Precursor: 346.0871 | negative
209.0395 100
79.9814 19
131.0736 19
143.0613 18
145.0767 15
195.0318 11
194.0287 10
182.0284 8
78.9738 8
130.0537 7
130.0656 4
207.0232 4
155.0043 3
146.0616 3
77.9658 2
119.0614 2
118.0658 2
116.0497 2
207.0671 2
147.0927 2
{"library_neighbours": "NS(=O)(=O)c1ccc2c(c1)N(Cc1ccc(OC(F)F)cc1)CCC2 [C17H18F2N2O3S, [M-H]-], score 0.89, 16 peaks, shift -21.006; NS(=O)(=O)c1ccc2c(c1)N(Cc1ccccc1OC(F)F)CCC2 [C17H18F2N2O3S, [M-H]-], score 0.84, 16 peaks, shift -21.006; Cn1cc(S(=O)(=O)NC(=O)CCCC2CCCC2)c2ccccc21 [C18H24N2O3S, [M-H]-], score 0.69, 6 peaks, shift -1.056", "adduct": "[M-H]-", "neutral_mass": "347.0940", "candidate_formulas": "C16H17N3O4S (+1.2 ppm), C14H14FN7OS (-6.0 ppm), C14H20ClFN3O2P (-6.3 ppm), C14H16F3N3O2S (+8.2 ppm); 86 CHNOPSFCl formulas within 10 ppm", "formula": "C16H17N3O4S", "fragments": "209.0395 C9H9N2O2S-; 194.0287 C9H8NO2S-; 145.0767 C9H9N2-; 143.0613 C9H7N2-; 79.9814 H2NO2S-", "smiles": "NS(=O)(=O)c1ccc2c(c1)N(Cc1ccccc1[N+](=O)[O-])CCC2", "instrument": "Bruker timsTOF Pro 2", "collision_energy": "60 eV", "ccs": "181.7"}
